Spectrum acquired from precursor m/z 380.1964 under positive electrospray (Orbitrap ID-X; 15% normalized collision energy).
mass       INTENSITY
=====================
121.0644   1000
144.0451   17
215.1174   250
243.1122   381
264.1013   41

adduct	[M+H]+
neutral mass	379.1896
candidate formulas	C22H25N3O3 (-1.2 ppm), C14H27ClFN7O2 (-2.0 ppm), C17H34ClN3S2 (+2.3 ppm), C16H30ClF4NO2 (-2.6 ppm), C15H30FN5OS2 (+4.1 ppm); 28 CHNOPSFCl formulas within 5 ppm
formula	C22H25N3O3
diagnostic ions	121.0644 = methoxybenzyl
name	EiM08-08769
smiles	c1cc(CNC(=O)C(NC(=O)c2cc3ccccc3[nH]2)C(C)C)ccc1OC
